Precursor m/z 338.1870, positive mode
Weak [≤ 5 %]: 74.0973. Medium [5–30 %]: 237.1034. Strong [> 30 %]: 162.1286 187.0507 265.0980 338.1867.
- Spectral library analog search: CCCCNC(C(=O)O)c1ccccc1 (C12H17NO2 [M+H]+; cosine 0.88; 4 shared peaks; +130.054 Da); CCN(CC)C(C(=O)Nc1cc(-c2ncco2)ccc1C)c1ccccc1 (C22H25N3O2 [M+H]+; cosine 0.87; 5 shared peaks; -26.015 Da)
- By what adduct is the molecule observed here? [M+H]+
- Formulas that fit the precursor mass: C20H23N3O2 (+2.1 ppm), C12H27N5O4S (+4.0 ppm), C14H25F2N3O4 (-4.7 ppm), C13H20FN9O (+6.6 ppm); 30 CHNOPSFCl formulas within 10 ppm
- So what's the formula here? C20H23N3O2
- Top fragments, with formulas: 265.0980 C16H13N2O2+; 237.1034 C15H13N2O+; 187.0507 C10H7N2O2+; 162.1286 C11H16N+; 74.0973 C4H12N+
- Losses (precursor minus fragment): C4H11N (diethylamine) to 265.0980
- What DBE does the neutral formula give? 11
- Structure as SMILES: CCN(CC)C(C(=O)Nc1ccc2c(c1)CC(=O)N2)c1ccccc1
- Which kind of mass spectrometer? Bruker timsTOF Pro 2
- Which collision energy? 20 eV
- CCS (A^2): 188.5
